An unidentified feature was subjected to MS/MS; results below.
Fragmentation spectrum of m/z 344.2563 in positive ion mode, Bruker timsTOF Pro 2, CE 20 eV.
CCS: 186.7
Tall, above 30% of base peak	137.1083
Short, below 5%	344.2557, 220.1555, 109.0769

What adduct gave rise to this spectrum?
[M+H]+
Annotate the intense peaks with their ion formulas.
137.1083 C8H13N2+
Fragment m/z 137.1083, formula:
C8H13N2+
Loss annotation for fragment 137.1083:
C10H17N5
Top-ranked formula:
C18H29N7
SMILES:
CCn1nc(C)c(CNCC2CCCN2c2cc(NC)ncn2)c1C
